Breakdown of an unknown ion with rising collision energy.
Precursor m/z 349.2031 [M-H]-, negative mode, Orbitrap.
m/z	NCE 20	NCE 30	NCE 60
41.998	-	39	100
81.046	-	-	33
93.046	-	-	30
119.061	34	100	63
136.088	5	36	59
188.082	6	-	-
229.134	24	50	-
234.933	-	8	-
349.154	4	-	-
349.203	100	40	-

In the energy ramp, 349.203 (C21H25N4O-) starts as the base peak and 41.998 (CNO-) ends as it.
{"fragments": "229.134 C14H17N2O-, 136.088 C7H10N3-, 119.061 C7H7N2-, 93.046 C5H5N2-, 81.046 C4H5N2-, 41.998 CNO-", "formula": "C21H26N4O", "smiles": "O=C(NC1CCc2nc[nH]c2C1)NC1C2CCC1Cc1ccccc1C2"}
